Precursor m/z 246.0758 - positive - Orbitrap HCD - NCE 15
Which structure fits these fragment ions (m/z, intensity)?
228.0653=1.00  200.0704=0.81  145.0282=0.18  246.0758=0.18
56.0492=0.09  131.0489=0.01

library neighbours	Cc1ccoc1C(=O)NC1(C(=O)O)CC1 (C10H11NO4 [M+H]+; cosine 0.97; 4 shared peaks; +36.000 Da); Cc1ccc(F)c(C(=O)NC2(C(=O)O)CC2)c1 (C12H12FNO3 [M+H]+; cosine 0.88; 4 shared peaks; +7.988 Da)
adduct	[M+H]+
formula	C13H11NO4
groups	carboxylic acid; amide; benzene ring; furan
smiles	O=C(NC1(C(=O)O)CC1)c1cc2ccccc2o1
